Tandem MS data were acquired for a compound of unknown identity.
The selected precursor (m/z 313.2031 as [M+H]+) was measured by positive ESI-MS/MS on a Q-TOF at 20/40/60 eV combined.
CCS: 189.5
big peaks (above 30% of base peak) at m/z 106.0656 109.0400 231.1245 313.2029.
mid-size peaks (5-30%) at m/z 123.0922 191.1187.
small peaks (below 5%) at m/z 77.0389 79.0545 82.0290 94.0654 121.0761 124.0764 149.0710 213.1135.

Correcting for [M+H]+, the parent compound comes out at 313.2031 - 1.0073 = 312.1958 Da.
Neutral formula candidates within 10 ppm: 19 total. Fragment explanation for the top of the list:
C15H25FN4O2 -1.1 ppm, 78%
C18H24N4O +2.6 ppm, 100%
C16H29N2O2P -2.7 ppm, 78%
C15H28N4OS -8.2 ppm, 78%
Top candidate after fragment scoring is C18H24N4O at +2.6 ppm with RDBE 9.
Annotated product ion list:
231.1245 C12H15N4O+, loss of C6H10
191.1187 C11H15N2O+, loss of C7H10N2
123.0922 C7H11N2+, loss of C11H14N2O
109.0400 C5H5N2O+, loss of C13H20N2
106.0656 C7H8N+, loss of C11H17N3O
94.0654 C6H8N+, loss of C12H17N3O
77.0389 C6H5+, loss of C12H20N4O
Taken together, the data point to 1-cyclohexyl-5-methyl-N-[(6-methylpyridin-3-yl)methyl]-1H-pyrazole-4-carboxamide (C18H24N4O; Cc1ccc(CNC(=O)c2cnn(C3CCCCC3)c2C)cn1).
